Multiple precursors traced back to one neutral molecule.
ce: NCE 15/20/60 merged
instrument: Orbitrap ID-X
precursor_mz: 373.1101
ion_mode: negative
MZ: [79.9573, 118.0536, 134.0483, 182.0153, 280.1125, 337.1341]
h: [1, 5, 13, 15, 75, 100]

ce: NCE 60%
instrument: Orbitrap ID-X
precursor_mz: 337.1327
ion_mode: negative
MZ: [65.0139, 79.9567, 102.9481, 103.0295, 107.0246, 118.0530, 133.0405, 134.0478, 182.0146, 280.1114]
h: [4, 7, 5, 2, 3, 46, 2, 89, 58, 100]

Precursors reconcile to 338.1407 from 373.1101 as [M+Cl]-, 338.1400 from 337.1327 as [M-H]-.
FORMULA: C15H22N4O3S
FRAGMENTS: from the [M-H]- precursor, 182.0146 C7H6N2O2S-; 79.9567 O3S-; 65.0139 C3HN2-
NAME: 1-{[2,5-dimethyl-4-(5-methyl-1,3,4-oxadiazol-2-yl)-1H-pyrrol-3-yl]sulfonyl}-3-methylpiperidine
SMILES: Cc1nnc(-c2c(C)[nH]c(C)c2S(=O)(=O)N2CCCC(C)C2)o1
